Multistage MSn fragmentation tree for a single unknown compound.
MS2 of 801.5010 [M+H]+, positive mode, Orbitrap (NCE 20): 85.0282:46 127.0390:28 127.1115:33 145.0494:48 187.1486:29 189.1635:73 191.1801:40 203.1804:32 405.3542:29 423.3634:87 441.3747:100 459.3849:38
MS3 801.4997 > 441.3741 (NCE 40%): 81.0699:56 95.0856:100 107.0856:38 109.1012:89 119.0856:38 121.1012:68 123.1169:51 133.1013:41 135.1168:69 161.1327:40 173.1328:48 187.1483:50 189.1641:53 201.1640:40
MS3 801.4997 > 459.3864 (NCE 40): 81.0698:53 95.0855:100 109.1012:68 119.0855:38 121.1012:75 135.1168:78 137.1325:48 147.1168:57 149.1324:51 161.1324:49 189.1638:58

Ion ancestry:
C42H73O14+ -(C12H24O12)-> C30H49O2+
C42H73O14+ -(C12H22O11)-> C30H51O3+
Question: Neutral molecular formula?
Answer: C42H72O14
Question: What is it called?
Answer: Mogroside IIe
Question: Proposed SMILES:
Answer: C1(OC2CCC3C(=CCC4C3(C)C(O)CC3(C)C(C(C)CCC(OC5OC(CO)C(O)C(O)C5O)C(C)(C)O)CCC43C)C2(C)C)OC(CO)C(O)C(O)C1O
